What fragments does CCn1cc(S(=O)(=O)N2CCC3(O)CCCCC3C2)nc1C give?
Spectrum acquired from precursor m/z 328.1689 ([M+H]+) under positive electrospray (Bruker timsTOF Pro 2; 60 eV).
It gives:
77.039:58[C6H5+] 91.054:28[C7H7+] 93.069:35[C7H9+] 108.081:92[C7H10N+] 109.076:65[C6H9N2+] 110.084:25[C6H10N2+] 136.112:100[C9H14N+] 173.038:77
Collision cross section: 180.1
